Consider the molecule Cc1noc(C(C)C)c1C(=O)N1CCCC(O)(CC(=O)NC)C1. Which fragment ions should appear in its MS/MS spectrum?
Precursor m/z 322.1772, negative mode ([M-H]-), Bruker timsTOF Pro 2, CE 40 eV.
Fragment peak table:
72.045 2 = C3H6NO- | 96.045 4 = C5H6NO- | 108.032 6 | 109.042 4 = C5H5N2O- | 136.027 4 = C6H4N2O2- | 148.076 3 | 149.071 6 = C8H9N2O- | 179.083 100 = C9H11N2O2- | 192.102 6 = C11H14NO2-
CCS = 175.3
